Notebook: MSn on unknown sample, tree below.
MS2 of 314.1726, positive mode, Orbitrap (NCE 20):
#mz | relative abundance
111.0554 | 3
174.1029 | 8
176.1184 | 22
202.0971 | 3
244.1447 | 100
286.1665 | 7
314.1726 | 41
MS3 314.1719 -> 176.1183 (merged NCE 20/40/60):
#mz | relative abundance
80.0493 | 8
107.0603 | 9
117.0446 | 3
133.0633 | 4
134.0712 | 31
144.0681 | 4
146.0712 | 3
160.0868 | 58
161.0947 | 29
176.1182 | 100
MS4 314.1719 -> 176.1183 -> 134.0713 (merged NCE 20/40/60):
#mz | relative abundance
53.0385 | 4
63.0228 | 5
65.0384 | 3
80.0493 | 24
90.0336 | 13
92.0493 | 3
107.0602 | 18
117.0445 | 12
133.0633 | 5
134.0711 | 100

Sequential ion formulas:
C15H20N7O+ -(C5H6N4O)-> C10H14N3+ -(C3H6)-> C7H8N3+
Identify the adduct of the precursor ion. [M+H]+. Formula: C15H19N7O. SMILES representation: CC(C)c1nc2ccc(NC(=O)CCCn3cnnn3)cc2[nH]1.
